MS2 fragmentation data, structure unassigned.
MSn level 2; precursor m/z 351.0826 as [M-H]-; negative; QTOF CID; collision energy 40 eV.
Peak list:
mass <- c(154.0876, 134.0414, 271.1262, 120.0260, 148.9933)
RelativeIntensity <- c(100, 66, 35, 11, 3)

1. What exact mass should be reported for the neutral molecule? 352.0893
2. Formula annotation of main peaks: 154.0876 C8H12NO2-, 134.0414 C8H5FN-, 120.0260 C7H3FN-
3. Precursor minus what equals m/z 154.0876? C8H4FNO2S
4. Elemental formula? C16H17FN2O4S
5. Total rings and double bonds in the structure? 9
6. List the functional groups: carboxylic acid, nitrile, sulfonamide, benzene ring, pyrrolidine, aryl fluoride
7. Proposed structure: C1C2CCCC2C(C(=O)O)N1S(=O)(=O)Cc1ccc(F)cc1C#N
